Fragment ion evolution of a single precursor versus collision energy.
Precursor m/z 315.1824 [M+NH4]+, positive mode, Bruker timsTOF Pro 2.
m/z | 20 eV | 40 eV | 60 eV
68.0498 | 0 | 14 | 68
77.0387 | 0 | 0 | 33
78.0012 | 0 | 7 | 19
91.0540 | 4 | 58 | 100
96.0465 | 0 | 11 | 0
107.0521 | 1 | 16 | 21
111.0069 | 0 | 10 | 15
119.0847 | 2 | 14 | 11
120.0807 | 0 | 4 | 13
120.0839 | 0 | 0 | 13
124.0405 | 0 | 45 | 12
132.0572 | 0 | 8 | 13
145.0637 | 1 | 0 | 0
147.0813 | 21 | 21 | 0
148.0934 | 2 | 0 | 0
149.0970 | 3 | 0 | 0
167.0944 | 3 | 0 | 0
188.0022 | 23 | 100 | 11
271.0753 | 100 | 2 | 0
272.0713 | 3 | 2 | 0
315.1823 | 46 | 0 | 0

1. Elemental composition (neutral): C17H19N3O2
2. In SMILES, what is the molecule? c1cccc(Oc2ccnc(C(=O)N3CCNC(C)C3)c2)c1
